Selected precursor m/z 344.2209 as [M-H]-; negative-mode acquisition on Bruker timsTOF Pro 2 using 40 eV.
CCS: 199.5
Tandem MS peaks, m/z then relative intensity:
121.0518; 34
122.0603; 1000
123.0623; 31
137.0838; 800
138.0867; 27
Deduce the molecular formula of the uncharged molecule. C17H27N7O
Substance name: 3-[1-(1-tert-butyl-3-methyl-1H-pyrazol-4-yl)ethyl]-1-[2-(dimethylamino)pyrimidin-5-yl]urea
SMILES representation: Cc1nn(C(C)(C)C)cc1C(C)NC(=O)Nc1cnc(N(C)C)nc1
